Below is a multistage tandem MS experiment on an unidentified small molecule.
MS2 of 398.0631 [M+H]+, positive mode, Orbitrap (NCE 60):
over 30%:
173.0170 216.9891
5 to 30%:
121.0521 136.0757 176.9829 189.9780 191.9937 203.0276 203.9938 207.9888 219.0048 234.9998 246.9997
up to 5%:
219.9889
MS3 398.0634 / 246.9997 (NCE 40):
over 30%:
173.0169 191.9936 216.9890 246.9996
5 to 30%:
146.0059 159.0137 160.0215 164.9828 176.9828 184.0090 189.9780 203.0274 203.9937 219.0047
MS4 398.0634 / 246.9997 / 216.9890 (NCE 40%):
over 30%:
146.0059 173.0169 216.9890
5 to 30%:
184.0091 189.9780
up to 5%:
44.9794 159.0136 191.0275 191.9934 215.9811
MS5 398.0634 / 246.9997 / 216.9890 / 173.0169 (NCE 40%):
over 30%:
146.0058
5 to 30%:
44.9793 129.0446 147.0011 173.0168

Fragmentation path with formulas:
C19H16N3O3S2+, minus C8H9NO2 gives C11H7N2OS2+, minus CH2O gives C10H5N2S2+, minus CS gives C9H5N2S+
Formula	C19H15N3O3S2
Smiles	c1(-c2csc3ncn(CC(=O)Nc4ccccc4OC)c(=O)c23)cccs1
